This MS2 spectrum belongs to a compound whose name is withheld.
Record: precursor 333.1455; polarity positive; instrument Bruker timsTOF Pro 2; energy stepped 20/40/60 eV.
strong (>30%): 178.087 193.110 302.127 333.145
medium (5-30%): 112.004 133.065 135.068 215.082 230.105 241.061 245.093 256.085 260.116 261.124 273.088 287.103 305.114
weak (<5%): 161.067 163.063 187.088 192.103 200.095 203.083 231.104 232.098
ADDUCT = [M+H]+
FORMULA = C17H20N2O5
SMILES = CCOc1nc(C(=O)N2CCCc3cc(OC)cc(OC)c32)co1
NAME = 1-(2-ethoxy-1,3-oxazole-4-carbonyl)-6,8-dimethoxy-1,2,3,4-tetrahydroquinoline
